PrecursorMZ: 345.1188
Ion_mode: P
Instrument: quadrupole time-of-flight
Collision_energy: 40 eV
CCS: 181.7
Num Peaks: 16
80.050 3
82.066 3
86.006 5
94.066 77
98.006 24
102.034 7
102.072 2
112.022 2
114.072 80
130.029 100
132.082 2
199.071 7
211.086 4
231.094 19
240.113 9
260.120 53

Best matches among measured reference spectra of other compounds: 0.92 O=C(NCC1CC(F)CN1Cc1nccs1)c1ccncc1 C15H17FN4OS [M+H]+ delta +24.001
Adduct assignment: [M+H]+
Enter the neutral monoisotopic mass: 344.1107
Identify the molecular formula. C17H17FN4OS
Precursor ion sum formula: C17H18FN4OS+
Peak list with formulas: 260.120 C14H15FN3O+, 240.113 C14H14N3O+, 231.094 C13H12FN2O+, 130.029 C8H4NO+, 114.072 C6H9FN+, 102.034 C7H4N+, 98.006 C4H4NS+, 94.066 C6H8N+
Propose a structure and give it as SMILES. N#Cc1ccc(C(=O)NCC2CC(F)CN2Cc2nccs2)cc1
